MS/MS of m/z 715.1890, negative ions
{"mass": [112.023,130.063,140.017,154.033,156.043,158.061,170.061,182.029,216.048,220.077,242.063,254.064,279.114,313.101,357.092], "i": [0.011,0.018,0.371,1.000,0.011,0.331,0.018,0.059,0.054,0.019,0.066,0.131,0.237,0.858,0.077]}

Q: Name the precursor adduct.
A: [2M-H]-
Q: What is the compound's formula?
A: C18H18N2O4S
Q: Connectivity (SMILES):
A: C(NC(C)=O)c1ccc(C(=O)N2Cc3ccccc3CC2C(=O)O)s1
Q: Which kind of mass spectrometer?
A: Bruker timsTOF Pro 2
Q: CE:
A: 60 eV
Q: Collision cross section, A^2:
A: 265.4
